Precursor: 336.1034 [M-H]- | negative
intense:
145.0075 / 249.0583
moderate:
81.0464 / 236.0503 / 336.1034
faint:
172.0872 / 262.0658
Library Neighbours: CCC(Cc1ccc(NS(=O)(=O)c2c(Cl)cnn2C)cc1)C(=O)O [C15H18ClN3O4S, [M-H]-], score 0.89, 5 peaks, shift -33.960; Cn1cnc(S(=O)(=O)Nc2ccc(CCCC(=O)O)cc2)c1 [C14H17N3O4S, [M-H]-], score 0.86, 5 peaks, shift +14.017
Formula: C15H19N3O4S
Smiles: CCC(Cc1ccc(NS(=O)(=O)c2ccnn2C)cc1)C(=O)O
Name: 2-{[4-(1-methyl-1H-pyrazole-5-sulfonamido)phenyl]methyl}butanoic acid
Instrument: Bruker timsTOF Pro 2
Collision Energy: 40 eV
Ccs: 180.0
